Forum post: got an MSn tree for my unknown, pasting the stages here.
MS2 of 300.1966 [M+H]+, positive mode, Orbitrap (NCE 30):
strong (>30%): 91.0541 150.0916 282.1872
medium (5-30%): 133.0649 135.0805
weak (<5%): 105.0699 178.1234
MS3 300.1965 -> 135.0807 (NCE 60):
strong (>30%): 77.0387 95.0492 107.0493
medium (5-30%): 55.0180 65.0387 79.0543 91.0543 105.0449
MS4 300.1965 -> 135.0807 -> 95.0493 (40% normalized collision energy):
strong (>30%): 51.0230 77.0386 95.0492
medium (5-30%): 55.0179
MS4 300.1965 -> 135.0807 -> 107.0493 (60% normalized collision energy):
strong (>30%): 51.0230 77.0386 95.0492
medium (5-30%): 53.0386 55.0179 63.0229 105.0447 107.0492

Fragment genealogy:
C19H26NO2+ -(C10H15NO)-> C9H11O+ -(C3H4)-> C6H7O+
C19H26NO2+ -(C10H15NO)-> C9H11O+ -(C2H4)-> C7H7O+
Question: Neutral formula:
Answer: C19H25NO2
Question: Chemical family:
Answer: Phenylpropanes
Question: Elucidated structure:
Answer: CC(CCc1ccccc1)NC(C)C(O)c1ccc(O)cc1
Question: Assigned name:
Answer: Lopac-N-153
